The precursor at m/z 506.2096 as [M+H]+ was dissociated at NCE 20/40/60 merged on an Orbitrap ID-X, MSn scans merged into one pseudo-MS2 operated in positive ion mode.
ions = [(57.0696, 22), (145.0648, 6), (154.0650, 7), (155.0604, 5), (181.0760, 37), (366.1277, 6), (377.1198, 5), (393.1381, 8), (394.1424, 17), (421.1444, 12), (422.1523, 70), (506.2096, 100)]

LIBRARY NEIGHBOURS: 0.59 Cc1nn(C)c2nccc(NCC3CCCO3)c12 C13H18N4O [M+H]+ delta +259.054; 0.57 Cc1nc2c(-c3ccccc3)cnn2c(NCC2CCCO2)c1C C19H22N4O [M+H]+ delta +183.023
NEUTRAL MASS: 505.2026
FORMULA: C29H24FN7O
FRAGMENTS: 422.1523 C24H17FN7+; 394.1424 C22H16N7O+; 57.0696 C4H9+
CLASS: Pyridines and derivatives / Phenylpyridines
SMILES: CC(C)CC(=O)Nc1cncc(-c2ccc3[nH]nc(-c4nc5c(-c6cccc(F)c6)cncc5[nH]4)c3c2)c1
NAME: Adavivint
